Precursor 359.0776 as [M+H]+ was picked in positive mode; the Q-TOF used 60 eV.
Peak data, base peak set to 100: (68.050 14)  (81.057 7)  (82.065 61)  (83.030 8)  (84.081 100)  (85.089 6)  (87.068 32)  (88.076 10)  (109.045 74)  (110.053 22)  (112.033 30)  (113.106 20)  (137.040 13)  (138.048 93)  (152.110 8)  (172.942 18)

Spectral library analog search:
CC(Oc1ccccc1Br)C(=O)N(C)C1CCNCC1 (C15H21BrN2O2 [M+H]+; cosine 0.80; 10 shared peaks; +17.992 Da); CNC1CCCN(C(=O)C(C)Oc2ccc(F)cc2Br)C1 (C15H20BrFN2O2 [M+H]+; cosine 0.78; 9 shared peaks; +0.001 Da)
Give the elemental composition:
C15H20BrFN2O2
Label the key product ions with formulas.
138.048 C8H7FO+, 113.106 C6H13N2+, 112.033 C6H5FO+, 110.053 C7H7F+, 109.045 C7H6F+, 87.068 C4H9NO+, 84.081 C5H10N+, 82.065 C5H8N+
SMILES:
CC(Oc1ccc(F)cc1Br)C(=O)N(C)C1CCNCC1
